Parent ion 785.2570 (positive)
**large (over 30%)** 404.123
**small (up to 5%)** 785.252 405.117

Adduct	[2M+Na]+
Formula	C15H22F3N3O3S
Instrument	Bruker timsTOF Pro 2
Collision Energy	stepped 20/40/60 eV
Ccs	278.9
